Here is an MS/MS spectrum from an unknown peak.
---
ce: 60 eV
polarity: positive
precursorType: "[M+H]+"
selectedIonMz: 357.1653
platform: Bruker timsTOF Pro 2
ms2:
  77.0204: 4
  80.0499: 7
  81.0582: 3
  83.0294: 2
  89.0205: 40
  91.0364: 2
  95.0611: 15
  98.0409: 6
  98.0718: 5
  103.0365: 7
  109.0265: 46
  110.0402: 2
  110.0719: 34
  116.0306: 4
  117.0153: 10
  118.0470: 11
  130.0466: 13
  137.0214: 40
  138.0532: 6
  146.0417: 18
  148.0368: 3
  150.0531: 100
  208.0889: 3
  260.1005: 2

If [M+H]+ is correct, the neutral compound is 357.1653 - 1.0073 = 356.1580 Da.
We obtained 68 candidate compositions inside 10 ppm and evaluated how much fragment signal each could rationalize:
C12H20F4N6O2 -1.0 ppm, 99%
C11H21N10O2P -1.8 ppm, 97%
C15H19F3N6O +2.2 ppm, 100%
C13H24F3N4O2P -2.5 ppm, 99%
C14H24ClF3N4O -2.9 ppm, 98%
The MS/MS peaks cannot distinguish C15H19F3N6O from C12H20F4N6O2. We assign C15H19F3N6O (+2.2 ppm error, RDBE 8).
Main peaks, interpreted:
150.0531 C6H7F3N+, loss of C9H13N5O
138.0532 C5H7F3N+, loss of C10H13N5O
130.0466 C6H6F2N+, loss of C9H14FN5O
118.0470 C5H6F2N+, loss of C10H14FN5O
116.0306 C5H4F2N+, loss of C10H16FN5O
109.0265 C4H4F3+, loss of C11H16N6O
98.0718 C4H8N3+, loss of C11H12F3N3O
89.0205 C4H3F2+, loss of C11H17FN6O
77.0204 C3H3F2+, loss of C12H17FN6O
Substructures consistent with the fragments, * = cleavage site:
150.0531 *CN1CCC(*)(C(F)(F)F)C1
138.0532 *N1CCC(*)(C(F)(F)F)C1
98.0718 *c1n[nH]c(CC)n1
This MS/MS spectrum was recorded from c1(CN2CCC(c3nc(C4CC4)no3)(C(F)(F)F)C2)n[nH]c(CC)n1, which has the formula C15H19F3N6O.
